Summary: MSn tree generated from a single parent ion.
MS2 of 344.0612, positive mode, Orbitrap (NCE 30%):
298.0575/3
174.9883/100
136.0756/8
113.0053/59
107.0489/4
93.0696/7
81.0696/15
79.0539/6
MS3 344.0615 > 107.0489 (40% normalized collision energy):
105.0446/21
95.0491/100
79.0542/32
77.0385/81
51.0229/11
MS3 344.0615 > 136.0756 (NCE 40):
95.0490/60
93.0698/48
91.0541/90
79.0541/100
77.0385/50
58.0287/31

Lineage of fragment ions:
C14H18NO5S2+ -(C7H11NO4S2)-> C7H7O+
C14H18NO5S2+ -(C6H8O4S2)-> C8H10NO+
ADDUCT	[M+H]+
FORMULA	C14H17NO5S2
SMILES	CS(=O)(=O)c1ccc(CNC(=O)C2(C(=O)O)CC=CCC2)s1
